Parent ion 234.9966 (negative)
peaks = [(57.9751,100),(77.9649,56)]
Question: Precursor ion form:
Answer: [M-H]-
Question: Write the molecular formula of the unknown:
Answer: C5H8N4O3S2
Question: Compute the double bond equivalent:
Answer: 4
Question: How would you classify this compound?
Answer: Organoheterocyclic compounds > Azoles > Thiadiazoles
Question: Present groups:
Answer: sulfonamide
Question: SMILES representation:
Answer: CC(=O)N=c1sc(S(N)(=O)=O)nn1C
Question: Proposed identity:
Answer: methazolamide
Question: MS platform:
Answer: Orbitrap ID-X
Question: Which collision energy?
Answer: NCE 60
